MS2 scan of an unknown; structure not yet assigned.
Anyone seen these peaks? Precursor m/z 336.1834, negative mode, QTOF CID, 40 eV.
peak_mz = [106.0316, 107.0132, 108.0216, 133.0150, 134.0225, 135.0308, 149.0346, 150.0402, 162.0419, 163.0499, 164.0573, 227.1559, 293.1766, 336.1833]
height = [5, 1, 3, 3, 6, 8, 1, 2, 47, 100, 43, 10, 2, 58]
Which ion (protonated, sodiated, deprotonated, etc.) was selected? [M-H]-. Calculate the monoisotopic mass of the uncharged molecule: 337.1903. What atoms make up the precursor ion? C19H22N5O-. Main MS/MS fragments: 164.0573 C6H6N5O-, 163.0499 C6H5N5O-, 162.0419 C6H4N5O-, 135.0308 C5H3N4O-, 134.0225 C5H2N4O-. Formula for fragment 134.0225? C5H2N4O-. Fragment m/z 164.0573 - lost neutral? C13H16. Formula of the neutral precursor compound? C19H23N5O. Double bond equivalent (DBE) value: 11. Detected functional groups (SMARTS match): aniline nitrogen; benzene ring; pyrazole; pyrimidine. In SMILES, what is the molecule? Cc1ccc(C2(CNc3nc4[nH]ncc4c(=O)[nH]3)CCCC2)c(C)c1.
